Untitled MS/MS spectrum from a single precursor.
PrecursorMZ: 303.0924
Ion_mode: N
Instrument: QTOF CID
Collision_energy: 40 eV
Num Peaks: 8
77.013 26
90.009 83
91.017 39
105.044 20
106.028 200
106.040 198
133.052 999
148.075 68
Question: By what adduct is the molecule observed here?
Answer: [M-H]-
Question: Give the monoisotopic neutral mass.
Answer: 304.0994
Question: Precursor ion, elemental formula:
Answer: C14H15N4O2S-
Question: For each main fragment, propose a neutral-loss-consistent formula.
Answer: 133.052 C6H5N4-; 90.009 C4N3-
Question: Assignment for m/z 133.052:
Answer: C6H5N4-
Question: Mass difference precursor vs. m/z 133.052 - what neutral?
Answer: C8H10O2S
Question: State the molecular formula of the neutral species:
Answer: C14H16N4O2S
Question: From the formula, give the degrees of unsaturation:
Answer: 9
Question: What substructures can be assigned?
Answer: aniline nitrogen, nitrile, sulfonamide, benzene ring, pyrazole
Question: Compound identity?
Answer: N-[4-cyano-1-(propan-2-yl)-1H-pyrazol-3-yl]-1-phenylmethanesulfonamide
Question: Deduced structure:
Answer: C(c1ccccc1)S(=O)(=O)Nc1nn(C(C)C)cc1C#N
